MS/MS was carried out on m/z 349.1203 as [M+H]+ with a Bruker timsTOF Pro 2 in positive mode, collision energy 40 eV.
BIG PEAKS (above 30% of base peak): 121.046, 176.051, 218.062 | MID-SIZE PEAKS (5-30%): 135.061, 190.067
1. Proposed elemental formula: C17H17FN2O5
2. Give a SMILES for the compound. O=C(O)C1COCCN1C(=O)CCc1ncc(-c2ccccc2F)o1
